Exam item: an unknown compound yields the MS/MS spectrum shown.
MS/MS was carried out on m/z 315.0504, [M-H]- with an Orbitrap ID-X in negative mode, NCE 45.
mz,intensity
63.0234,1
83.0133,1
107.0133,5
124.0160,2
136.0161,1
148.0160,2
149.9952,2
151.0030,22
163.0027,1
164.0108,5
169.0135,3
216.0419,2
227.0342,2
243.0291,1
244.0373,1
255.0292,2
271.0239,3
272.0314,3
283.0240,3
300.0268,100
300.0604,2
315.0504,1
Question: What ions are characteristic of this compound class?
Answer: 151.0030 = flavonoid A-ring RDA ion (1,3A-)
Question: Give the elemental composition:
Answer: C16H12O7
Question: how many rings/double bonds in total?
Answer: 11
Question: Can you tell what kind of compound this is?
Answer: Flavonoids
Question: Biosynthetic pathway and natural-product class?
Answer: Shikimates and Phenylpropanoids / Flavonoids / Flavonols
Question: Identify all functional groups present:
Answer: phenol, methoxy, benzene ring
Question: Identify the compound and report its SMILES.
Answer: COc1ccc(-c2oc3cc(O)cc(O)c3c(=O)c2O)cc1O
Question: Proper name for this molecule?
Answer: Tamarixetin
